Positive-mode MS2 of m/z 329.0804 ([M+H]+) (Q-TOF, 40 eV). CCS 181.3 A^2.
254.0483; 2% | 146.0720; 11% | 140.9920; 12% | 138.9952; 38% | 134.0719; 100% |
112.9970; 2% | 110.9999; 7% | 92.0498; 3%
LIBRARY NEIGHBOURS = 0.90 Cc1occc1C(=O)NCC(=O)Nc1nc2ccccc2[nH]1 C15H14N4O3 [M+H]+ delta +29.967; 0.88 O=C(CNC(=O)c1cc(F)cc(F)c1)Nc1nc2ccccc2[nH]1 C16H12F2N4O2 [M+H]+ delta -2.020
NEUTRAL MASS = 328.0727
FORMULA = C16H13ClN4O2
GROUPS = amide, benzene ring, imidazole, aryl chloride
SMILES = O=C(CNC(=O)c1cccc(Cl)c1)Nc1nc2ccccc2[nH]1
